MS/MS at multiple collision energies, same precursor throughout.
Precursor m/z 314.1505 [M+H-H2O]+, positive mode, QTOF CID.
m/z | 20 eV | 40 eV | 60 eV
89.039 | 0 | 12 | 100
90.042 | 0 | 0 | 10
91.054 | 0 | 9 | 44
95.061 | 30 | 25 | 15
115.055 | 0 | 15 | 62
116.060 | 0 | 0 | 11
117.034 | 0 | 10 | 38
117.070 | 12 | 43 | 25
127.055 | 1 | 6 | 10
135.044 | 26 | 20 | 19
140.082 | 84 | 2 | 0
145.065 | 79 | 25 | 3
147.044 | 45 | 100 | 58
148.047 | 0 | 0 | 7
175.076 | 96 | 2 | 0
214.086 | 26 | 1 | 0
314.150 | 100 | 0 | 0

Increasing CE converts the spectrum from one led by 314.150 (C17H20N3O3+) to one led by 89.039 (C7H5+).
Fragment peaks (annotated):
214.086 C13H12NO2+, 175.076 C11H11O2+, 147.044 C9H7O2+, 145.065 C10H9O+, 140.082 C6H10N3O+, 135.044 C8H7O2+, 117.070 C9H9+, 117.034 C8H5O+
Molecular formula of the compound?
C17H21N3O4
Canonical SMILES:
O=C(c1ccc(C)c(OCC)c1)N1CCOC(c2nnc(C)o2)C1
